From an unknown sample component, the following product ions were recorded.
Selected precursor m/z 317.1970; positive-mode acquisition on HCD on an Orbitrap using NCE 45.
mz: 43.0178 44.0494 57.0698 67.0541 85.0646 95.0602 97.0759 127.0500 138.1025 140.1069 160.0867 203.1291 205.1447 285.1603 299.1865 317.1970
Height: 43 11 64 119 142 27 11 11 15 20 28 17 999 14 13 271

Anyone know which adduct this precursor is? [M+H]+
What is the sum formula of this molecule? C17H24N4O2
Functional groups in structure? amide, aniline nitrogen, pyrrolidine
Translate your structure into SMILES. O1CCC(C(=O)N2CC3CN(c4ccc(C)nn4)CC3C2)CC1
